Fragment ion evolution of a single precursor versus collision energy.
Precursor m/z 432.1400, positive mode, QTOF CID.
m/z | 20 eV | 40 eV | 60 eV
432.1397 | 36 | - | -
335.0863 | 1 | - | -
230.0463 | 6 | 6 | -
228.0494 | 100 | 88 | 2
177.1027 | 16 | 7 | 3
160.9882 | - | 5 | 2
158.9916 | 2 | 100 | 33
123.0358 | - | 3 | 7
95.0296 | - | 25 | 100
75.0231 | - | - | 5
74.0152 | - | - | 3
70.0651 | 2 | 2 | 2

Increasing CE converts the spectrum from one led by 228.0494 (C10H11FNO2S+) to one led by 95.0296 (C6H4F+).
ADDUCT	[M+H]+
FRAGMENTS	228.0494 C10H11FNO2S+; 177.1027 C10H13N2O+; 158.9916 C6H4FO2S+; 95.0296 C6H4F+
FORMULA	C21H22FN3O4S
SMILES	O=C(Nc1ccc(N2CCCC2=O)cc1)C1CCCN1S(=O)(=O)c1ccc(F)cc1
